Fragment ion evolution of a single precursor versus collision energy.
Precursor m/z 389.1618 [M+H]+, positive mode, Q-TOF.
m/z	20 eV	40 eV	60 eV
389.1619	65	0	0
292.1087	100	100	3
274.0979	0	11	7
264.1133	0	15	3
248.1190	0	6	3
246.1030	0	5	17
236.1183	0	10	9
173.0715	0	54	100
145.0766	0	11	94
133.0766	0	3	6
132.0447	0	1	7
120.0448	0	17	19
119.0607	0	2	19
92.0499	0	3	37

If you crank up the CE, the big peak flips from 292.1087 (C17H14N3O2+) to 173.0715 (C10H9N2O+).
- Top-ranked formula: C22H20N4O3
- Proposed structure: Cc1ccc2nc(CNc3ccccc3C(=O)NCc3ccco3)cc(=O)n2c1
